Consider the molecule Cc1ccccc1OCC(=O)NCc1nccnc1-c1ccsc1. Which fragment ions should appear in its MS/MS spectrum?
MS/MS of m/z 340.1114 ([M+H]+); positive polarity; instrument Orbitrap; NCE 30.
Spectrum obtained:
high (>30%) | 175.0323 [C9H7N2S+]
mid (5-30%) | 340.1107 [C18H18N3O2S+], 232.0539 [C11H10N3OS+], 204.0589 [C10H10N3S+], 121.0647 [C8H9O+]
low (<5%) | 192.0589 [C9H10N3S+]
